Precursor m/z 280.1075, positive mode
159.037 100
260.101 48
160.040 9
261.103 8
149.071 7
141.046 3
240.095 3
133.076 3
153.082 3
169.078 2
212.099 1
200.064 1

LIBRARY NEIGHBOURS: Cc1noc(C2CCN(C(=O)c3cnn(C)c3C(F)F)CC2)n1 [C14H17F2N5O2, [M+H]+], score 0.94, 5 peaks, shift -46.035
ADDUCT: [M+H]+
NEUTRAL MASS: 279.0995
CANDIDATE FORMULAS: C16H13N3O2 (-2.0 ppm), C11H13F4N3O (+2.7 ppm), C8H15ClFN7O (-3.0 ppm), C9H13N9S (-4.4 ppm), C9H18FN5S2 (+5.2 ppm); 25 CHNOPSFCl formulas within 10 ppm
FORMULA: C11H13F4N3O
SMILES: Cn1ncc(C(=O)N(CC(F)F)C2CC2)c1C(F)F
INSTRUMENT: Bruker timsTOF Pro 2
COLLISION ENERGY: 20 eV
CCS: 151.2
